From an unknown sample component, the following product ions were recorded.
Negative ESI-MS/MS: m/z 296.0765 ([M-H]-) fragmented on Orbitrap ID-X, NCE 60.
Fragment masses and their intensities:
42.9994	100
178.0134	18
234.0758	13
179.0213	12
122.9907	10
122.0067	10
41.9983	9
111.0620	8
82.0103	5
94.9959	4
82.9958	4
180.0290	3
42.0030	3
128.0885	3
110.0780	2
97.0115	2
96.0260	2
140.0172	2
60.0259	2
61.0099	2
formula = C12H16BNO5S
smiles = O=C(O)CC1CCC(NC(=O)Cc2cccs2)B(O)O1
name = Vaborbactam
